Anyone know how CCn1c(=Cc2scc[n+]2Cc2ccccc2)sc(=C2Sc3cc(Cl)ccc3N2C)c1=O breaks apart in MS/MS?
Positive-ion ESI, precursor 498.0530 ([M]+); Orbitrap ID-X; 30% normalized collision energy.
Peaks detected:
DOMINANT (above 30% of base peak): 406.998 [C17H14ClN3OS3+]
INTERMEDIATE (5-30%): 226.963, 243.095, 254.958, 498.052 [C24H21ClN3OS3+]
MINOR (below 5%): 223.993, 295.984 [C12H9ClN2OS2+]
